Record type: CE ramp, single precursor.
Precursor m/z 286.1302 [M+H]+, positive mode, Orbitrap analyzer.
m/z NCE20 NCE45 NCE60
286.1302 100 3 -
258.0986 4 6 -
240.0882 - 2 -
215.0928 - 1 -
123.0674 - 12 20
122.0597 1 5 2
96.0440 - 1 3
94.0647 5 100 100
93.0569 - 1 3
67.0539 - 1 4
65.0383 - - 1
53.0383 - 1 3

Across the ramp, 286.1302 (C14H16N5O2+) is the base peak at the low end and 94.0647 (C6H8N+) at the high end.
{"fragments": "94.0647 C6H8N+", "formula": "C14H15N5O2", "smiles": "CCn1ncc2ncn(Cc3ccn(C)c(=O)c3)c(=O)c21"}
